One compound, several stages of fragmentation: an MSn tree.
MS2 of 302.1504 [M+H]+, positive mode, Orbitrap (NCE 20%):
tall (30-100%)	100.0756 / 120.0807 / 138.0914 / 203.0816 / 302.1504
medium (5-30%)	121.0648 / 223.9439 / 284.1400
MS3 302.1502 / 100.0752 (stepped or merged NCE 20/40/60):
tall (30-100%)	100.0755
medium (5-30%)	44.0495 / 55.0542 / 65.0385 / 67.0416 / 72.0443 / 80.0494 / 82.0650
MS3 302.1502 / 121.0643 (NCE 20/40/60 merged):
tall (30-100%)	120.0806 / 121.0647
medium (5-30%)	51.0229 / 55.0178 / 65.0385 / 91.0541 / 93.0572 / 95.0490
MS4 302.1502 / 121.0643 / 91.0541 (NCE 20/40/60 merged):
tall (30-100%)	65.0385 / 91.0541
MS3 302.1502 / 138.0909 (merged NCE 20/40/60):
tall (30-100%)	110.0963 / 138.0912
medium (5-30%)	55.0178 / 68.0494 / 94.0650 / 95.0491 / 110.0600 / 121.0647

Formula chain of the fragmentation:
C16H20N3O3+, minus C11H10N2O2 gives C5H10NO+
C16H20N3O3+, minus C8H11N3O2 gives C8H9O+, minus CH2O gives C7H7+
C16H20N3O3+, minus C8H8N2O2 gives C8H12NO+
Formula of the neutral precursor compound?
C16H19N3O3
SMILES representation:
O=C(CC1NCCCC1O)Cn1cnc2ccccc2c1=O
Name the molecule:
Febrifugine
Typical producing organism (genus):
Hydrangea
